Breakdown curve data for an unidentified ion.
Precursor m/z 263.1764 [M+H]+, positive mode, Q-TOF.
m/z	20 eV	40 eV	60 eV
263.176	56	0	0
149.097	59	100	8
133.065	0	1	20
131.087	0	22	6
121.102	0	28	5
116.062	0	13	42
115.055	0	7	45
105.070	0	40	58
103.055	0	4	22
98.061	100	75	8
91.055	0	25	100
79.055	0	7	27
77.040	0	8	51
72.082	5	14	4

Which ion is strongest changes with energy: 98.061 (C5H8NO+) at the low end, 91.055 (C7H7+) at the high end.
Fragments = 149.097 C10H13O+; 133.065 C9H9O+; 131.087 C10H11+; 121.102 C9H13+; 116.062 C9H8+; 115.055 C9H7+; 105.070 C8H9+; 103.055 C8H7+
Formula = C15H22N2O2
Smiles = C1CCCN1C(=O)NCCc1cc(C)c(O)c(C)c1
